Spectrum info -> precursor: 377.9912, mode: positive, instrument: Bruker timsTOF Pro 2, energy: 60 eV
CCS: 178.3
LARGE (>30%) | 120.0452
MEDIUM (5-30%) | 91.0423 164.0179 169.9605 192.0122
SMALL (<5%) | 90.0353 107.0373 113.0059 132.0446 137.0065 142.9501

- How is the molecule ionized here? [M+H]+
- Give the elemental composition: C15H12BrN3O2S
- Structure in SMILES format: Cc1ccc(-c2nc(C(=O)Nc3ncc(Br)cc3C)cs2)o1
